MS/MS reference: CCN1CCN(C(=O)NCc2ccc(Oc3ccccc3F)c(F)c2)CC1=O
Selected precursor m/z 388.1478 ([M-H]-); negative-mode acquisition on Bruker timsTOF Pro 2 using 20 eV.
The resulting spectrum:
127.087 28 C6H11N2O-
205.047 3 C12H7F2O-
232.057 15
260.052 83 C14H8F2NO2-
388.147 100 C20H20F2N3O3-
